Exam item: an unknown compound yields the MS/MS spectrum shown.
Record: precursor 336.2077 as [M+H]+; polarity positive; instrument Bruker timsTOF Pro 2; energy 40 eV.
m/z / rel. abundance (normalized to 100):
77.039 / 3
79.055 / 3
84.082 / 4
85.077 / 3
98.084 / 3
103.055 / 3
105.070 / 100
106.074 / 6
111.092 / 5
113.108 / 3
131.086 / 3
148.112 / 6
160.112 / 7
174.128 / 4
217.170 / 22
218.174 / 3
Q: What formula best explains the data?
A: C21H25N3O
Q: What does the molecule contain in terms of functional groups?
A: tertiary amine; benzene ring
Q: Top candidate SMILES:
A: Cc1ccccc1CN1CCCN(Cc2nc3ccccc3o2)CC1
